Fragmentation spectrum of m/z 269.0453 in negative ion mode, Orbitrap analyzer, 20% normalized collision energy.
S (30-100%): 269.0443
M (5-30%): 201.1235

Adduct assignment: [M-H]-. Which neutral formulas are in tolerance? C13H12F2O2S (-0.1 ppm), C15H10O5 (-0.9 ppm), C11H6F4N4 (-1.0 ppm), C6H12F2N6S2 (-2.7 ppm), C8H7FN6O4 (+4.8 ppm); 21 CHNOPSFCl formulas within 5 ppm. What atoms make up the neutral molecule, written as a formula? C15H10O5.
